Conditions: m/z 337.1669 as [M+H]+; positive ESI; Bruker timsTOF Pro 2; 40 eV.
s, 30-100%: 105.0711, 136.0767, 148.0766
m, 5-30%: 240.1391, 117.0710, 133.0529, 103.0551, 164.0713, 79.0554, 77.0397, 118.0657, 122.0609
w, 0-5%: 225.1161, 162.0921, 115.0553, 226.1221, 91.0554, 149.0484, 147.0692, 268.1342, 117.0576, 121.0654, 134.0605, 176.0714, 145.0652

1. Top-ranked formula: C19H20N4O2
2. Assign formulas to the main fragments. 240.1391 C16H18NO+; 164.0713 C9H10NO2+; 148.0766 C9H10NO+; 136.0767 C8H10NO+; 133.0529 C6H5N4+; 105.0711 C8H9+; 103.0551 C8H7+; 79.0554 C6H7+
3. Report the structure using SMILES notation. COc1ccc(N(CCc2ccccc2)C(=O)Cn2cncn2)cc1
4. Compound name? N-(4-methoxyphenyl)-N-(2-phenylethyl)-2-(1H-1,2,4-triazol-1-yl)acetamide
